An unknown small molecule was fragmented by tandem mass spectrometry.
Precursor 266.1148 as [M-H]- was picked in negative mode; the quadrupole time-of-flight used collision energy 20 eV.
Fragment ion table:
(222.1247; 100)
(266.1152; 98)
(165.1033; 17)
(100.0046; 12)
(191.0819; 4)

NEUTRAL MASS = 267.1219
PRECURSOR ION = C12H16N3O4-
NEUTRAL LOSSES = CO2 (carbon dioxide) to 222.1247, C2H5NO2 (glycine) to 191.0819
FORMULA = C12H17N3O4
SMILES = [nH]1c(C(C)(C)C)nc(C)c(C(=O)NCC(=O)O)c1=O
